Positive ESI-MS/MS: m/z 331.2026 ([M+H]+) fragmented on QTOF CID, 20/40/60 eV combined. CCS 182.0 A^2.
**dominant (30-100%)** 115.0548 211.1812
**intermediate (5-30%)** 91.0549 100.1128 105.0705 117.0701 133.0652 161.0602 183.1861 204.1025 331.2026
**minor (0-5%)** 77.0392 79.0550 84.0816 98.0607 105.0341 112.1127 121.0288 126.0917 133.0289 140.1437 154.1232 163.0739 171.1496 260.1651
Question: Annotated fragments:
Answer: 161.0602 C10H9O2+; 117.0701 C9H9+; 115.0548 C9H7+; 105.0705 C8H9+; 91.0549 C7H7+
Question: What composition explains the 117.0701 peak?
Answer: C9H9+
Question: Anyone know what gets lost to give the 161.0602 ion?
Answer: C9H18N2O
Question: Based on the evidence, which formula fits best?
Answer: C19H26N2O3
Question: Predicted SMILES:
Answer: CC(C)CN1CCN(C(=O)c2ccccc2OC2CC2)C(C)C1=O
